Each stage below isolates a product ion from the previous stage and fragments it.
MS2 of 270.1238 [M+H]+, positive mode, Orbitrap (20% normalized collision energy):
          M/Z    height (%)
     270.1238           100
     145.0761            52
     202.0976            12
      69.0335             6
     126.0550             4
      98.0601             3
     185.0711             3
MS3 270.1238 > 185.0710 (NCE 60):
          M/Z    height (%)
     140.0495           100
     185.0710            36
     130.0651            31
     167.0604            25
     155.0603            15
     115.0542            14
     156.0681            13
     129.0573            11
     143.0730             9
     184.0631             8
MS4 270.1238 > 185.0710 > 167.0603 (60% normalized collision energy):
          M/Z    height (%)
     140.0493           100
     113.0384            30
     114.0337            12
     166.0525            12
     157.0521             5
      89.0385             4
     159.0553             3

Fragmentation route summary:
C15H16N3O2+ -(C4H7NO)-> C11H9N2O+ -(H2O)-> C11H7N2+
FORMULA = C15H15N3O2
SMILES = O=C(CNC(=O)C1CC1)Nc1cccc2ncccc12
